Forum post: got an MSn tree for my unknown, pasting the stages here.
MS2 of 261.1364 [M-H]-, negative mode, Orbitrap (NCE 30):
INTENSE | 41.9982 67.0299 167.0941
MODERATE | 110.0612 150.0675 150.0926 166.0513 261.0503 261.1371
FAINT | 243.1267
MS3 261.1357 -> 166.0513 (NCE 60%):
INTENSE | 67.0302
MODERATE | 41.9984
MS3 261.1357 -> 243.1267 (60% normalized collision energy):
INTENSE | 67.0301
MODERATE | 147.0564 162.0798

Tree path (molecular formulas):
C13H17N4O2- -(H2O)-> C13H15N4O-
Assigned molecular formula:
C13H18N4O2
Connectivity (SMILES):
CC(Cn1cccn1)(NC(=O)C1CC=CC1)C(N)=O
Annotated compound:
2-[(cyclopent-3-en-1-yl)formamido]-2-methyl-3-(1H-pyrazol-1-yl)propanamide
